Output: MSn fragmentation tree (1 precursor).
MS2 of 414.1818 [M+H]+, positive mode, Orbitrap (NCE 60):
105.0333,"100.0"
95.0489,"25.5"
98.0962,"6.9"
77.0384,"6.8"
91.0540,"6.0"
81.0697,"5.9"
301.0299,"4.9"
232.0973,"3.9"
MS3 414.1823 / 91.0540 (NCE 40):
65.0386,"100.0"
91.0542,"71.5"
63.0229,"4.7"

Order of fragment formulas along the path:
C25H24N3O3+, minus C18H17N3O3 gives C7H7+
formula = C25H23N3O3
class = Organoheterocyclic compounds / Benzimidazoles
smiles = COC(=O)c1ccc2c(c1)nc(NC(=O)c1ccccc1)n2CCCc1ccccc1
